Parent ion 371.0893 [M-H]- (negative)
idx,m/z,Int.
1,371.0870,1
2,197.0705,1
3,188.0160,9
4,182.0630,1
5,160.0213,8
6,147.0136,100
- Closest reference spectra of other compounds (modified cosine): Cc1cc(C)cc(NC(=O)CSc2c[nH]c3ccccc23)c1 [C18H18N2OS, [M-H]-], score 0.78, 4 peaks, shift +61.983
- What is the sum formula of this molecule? C19H20N2O2S2
- Parent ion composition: C19H19N2O2S2-
- Calculate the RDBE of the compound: 11
- Annotated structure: O=C(CSc1c[nH]c2ccccc12)N1CCSC(c2ccco2)CC1
- Which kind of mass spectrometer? Orbitrap ID-X
- Which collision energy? 30% (normalized)
